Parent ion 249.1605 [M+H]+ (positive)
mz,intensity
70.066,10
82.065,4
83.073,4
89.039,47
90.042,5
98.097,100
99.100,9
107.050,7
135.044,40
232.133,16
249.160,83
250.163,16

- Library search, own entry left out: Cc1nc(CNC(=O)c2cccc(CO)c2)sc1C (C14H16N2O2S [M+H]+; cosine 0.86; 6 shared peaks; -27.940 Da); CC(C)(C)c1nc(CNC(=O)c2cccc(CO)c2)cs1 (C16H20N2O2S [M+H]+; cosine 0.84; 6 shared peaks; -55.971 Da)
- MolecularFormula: C14H20N2O2
- What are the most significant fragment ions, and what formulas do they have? 232.133 C14H18NO2+; 135.044 C8H7O2+; 107.050 C7H7O+; 98.097 C6H12N+; 89.039 C7H5+; 83.073 C5H9N+; 82.065 C5H8N+; 70.066 C4H8N+
- Which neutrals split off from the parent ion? H3N (ammonia) to 232.133
- Which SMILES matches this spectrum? CC1NCCCC1NC(=O)c1cccc(CO)c1
- Which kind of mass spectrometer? Bruker timsTOF Pro 2
- Collision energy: stepped 20/40/60 eV
- CCS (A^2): 163.4
